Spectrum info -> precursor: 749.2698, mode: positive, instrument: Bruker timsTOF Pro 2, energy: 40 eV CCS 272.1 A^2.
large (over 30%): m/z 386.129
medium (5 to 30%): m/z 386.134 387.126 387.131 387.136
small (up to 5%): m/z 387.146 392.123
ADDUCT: [2M+Na]+
FORMULA: C18H19F2N3O3
RDBE: 10
